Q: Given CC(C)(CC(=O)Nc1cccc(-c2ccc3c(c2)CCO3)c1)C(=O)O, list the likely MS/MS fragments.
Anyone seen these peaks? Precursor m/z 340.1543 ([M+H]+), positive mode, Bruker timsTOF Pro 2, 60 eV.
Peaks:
strong (>30%): 152.0629 165.0707 166.0773 167.0860 177.0702 195.0814
medium (5-30%): 139.0548 141.0705 151.0547 167.0496 168.0569 176.0632 183.0808 194.0733 210.0924
weak (<5%): 252.1386
CCS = 191.1
